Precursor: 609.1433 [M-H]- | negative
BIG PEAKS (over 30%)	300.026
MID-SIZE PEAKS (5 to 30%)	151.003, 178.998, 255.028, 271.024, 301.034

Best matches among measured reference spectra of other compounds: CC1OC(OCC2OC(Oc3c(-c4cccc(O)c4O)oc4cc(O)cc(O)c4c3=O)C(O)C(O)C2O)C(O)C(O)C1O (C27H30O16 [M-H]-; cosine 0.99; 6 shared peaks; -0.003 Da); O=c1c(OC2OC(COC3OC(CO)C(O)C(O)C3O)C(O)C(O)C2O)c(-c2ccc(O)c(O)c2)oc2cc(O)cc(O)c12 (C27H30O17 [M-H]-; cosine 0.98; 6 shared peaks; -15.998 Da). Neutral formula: C27H30O16. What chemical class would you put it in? Flavonoids / Flavonoid glycosides. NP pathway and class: Shikimates and Phenylpropanoids; Flavonoids. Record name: RUTIN. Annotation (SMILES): CC1OC(OCC2OC(Oc3c(-c4ccc(O)c(O)c4)oc4cc(O)cc(O)c4c3=O)C(O)C(O)C2O)C(O)C(O)C1O. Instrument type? Orbitrap ID-X. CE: NCE 45.
